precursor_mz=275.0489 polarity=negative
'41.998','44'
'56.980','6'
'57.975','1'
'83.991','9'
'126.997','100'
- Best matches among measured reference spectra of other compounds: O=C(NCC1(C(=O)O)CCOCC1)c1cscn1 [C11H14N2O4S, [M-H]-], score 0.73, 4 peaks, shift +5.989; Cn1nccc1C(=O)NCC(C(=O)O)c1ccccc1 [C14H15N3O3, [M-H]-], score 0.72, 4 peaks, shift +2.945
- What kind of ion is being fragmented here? [M-H]-
- Formulas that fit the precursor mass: C16H8F4 (-0.1 ppm), C10H10F2N2O5 (+1.4 ppm), C13H12N2O3S (-2.5 ppm), C11H6F2N6O (-3.4 ppm); 23 CHNOPSFCl formulas within 5 ppm
- Deduce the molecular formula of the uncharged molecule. C13H12N2O3S
- Unsaturation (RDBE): 9
- Which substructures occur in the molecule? carboxylic acid; amide; benzene ring; thiazole
- In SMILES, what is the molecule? O=C(NCC(C(=O)O)c1ccccc1)c1cscn1
- State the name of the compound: 2-phenyl-3-[(1,3-thiazol-4-yl)formamido]propanoic acid
- Which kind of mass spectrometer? Orbitrap ID-X
- CE: stepped or merged NCE 15/20/60
